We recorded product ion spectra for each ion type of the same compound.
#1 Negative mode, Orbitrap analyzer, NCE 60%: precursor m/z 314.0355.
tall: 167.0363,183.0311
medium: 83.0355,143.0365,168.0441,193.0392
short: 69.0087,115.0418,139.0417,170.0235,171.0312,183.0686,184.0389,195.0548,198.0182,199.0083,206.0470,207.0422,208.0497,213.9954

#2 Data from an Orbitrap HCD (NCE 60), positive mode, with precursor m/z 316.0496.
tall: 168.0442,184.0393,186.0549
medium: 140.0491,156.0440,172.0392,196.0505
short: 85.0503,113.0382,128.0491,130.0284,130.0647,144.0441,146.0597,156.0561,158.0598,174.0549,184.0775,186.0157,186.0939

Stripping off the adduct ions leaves 315.0428 from 314.0355 as [M-H]-, 315.0423 from 316.0496 as [M+H]+.
Formula: C13H9N5O3S
Fragments: from the [M+H]+ precursor, 168.0442 C11H6NO+, 85.0503 C2H5N4+
Smiles: O=S(=O)(Nc1ncn[nH]1)c1ccc2c3c(cccc13)C(=O)N2
